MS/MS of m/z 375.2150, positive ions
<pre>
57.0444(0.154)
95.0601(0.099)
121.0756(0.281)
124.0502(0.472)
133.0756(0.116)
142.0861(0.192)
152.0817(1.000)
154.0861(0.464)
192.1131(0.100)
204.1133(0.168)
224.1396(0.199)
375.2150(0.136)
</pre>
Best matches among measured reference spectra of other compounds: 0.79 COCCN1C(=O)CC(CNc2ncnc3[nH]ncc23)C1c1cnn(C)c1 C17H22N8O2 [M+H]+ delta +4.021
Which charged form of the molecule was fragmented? [M+H]+
What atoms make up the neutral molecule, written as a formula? C18H26N6O3
Composition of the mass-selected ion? C18H27N6O3+
Peak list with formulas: 224.1396 C11H18N3O2+, 204.1133 C11H14N3O+, 154.0861 C8H12NO2+, 152.0817 C7H10N3O+, 142.0861 C7H12NO2+, 133.0756 C8H9N2+, 124.0502 C5H6N3O+, 121.0756 C7H9N2+
Give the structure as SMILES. CCOc1cc(NCC2CC(=O)N(CCOC)C2c2cnn(C)c2)ncn1
Instrument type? Orbitrap ID-X
Energy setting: NCE 20/30/60 merged
